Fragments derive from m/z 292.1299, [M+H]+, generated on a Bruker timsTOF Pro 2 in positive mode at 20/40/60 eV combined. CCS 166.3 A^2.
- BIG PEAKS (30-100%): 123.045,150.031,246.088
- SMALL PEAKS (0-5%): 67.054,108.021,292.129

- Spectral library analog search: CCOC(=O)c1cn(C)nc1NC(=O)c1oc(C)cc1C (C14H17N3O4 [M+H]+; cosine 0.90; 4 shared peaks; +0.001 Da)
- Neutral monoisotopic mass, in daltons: 291.1219
- Formula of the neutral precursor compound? C14H17N3O4
- So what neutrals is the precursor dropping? C2H6O (ethanol) to 246.088
- Suggested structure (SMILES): CCOC(=O)c1cn(C)nc1NC(=O)c1ccc(CC)o1
